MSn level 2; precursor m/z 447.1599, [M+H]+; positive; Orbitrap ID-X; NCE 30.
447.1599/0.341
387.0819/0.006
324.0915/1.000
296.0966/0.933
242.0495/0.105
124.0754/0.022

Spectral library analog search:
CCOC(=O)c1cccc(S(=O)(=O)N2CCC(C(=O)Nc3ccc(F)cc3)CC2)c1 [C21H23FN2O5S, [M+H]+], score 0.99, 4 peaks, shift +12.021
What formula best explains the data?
C23H22N6O2S
Neutral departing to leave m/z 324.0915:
C7H9NO
Ring/double-bond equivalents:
16
What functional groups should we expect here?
amide, methoxy, benzene ring, pyridine, piperidine, thiazole, pyrimidine
Structure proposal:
COc1cccc(NC(=O)C2CCN(c3nc4ccc(-c5cncnc5)nc4s3)CC2)c1
Compound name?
N-(3-METHOXYPHENYL)-1-[5-(PYRIMIDIN-5-YL)-[1,3]THIAZOLO[5,4-B]PYRIDIN-2-YL]PIPERIDINE-4-CARBOXAMIDE
